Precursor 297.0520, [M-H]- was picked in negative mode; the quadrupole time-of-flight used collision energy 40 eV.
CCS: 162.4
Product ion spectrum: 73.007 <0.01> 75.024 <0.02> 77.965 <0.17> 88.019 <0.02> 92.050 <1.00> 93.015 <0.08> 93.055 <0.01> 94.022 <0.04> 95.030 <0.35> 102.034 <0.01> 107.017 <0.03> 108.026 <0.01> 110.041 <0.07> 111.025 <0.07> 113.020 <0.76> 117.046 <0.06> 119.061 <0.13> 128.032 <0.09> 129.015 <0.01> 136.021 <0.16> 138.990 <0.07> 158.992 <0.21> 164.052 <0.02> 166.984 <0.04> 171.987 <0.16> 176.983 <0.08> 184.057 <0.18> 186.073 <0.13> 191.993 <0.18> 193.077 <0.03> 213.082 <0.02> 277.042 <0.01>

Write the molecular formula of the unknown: C13H12F2N2O2S. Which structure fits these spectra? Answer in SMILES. O=S(=O)(NCCc1cccnc1)c1cccc(F)c1F.
